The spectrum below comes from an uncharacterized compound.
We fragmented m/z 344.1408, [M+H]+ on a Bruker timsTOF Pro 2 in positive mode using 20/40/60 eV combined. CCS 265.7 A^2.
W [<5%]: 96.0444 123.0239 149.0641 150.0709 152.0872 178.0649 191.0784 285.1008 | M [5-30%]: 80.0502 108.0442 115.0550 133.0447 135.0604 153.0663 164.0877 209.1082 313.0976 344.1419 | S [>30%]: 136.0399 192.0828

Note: [M+H]+ assumed; M = 344.1408 - 1.0073 = 343.1335 Da.
Taking C18H18FN3O3 from the 57 candidates at 10 ppm (+0.9 ppm error, RDBE 11).
Peak-by-peak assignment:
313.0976 C17H14FN2O3+, loss of methylamine (CH5N)
192.0828 C11H11FNO+, loss of C7H8N2O2
136.0399 C7H6NO2+, loss of C11H13FN2O
135.0604 C9H8F+, loss of C9H11N3O3
108.0442 C6H6NO+, loss of C12H13FN2O2
Interpreted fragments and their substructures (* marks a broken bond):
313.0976 *C(=O)CC(NC(=O)c1ccc(C)[nH]c1=O)C(*)c1ccc(F)cc1
192.0828 *C1CC(=O)N(C)C1c1ccc(F)cc1
136.0399 *C(=O)c1ccc(C)[nH]c1=O
108.0442 *c1ccc(C)[nH]c1=O
Identified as Cc1ccc(C(=O)NC2CC(=O)N(C)C2c2ccc(F)cc2)c(=O)[nH]1 (molecular formula C18H18FN3O3).
